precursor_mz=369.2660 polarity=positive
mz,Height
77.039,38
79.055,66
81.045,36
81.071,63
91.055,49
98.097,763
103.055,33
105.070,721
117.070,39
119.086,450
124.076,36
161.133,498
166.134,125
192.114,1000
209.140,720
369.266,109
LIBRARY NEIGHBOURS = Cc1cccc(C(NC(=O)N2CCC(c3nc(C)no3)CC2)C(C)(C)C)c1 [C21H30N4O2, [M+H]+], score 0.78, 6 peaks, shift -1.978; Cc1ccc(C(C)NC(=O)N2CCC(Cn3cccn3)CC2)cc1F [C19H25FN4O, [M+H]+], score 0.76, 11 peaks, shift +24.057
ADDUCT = [M+H]+
FORMULA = C22H32N4O
FRAGMENTS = 209.140 C10H17N4O+; 192.114 C10H14N3O+; 166.134 C9H16N3+; 161.133 C12H17+; 105.070 C8H9+; 98.097 C6H12N+; 81.071 C6H9+; 79.055 C6H7+
DIAGNOSTIC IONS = 91.055 = benzyl/tropylium, 77.039 = phenyl
SMILES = Cc1cccc(C(NC(=O)N2CCC(Cn3cccn3)CC2)C(C)(C)C)c1
NAME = N-[2,2-dimethyl-1-(3-methylphenyl)propyl]-4-[(1H-pyrazol-1-yl)methyl]piperidine-1-carboxamide
INSTRUMENT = Bruker timsTOF Pro 2
COLLISION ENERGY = stepped 20/40/60 eV
CCS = 187.9
